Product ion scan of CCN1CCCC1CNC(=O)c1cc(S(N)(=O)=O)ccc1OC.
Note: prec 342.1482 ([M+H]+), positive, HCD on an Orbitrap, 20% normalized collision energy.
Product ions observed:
m/z 342.1477 <100> C15H24N3O4S+, 112.1115 <17> C7H14N+.
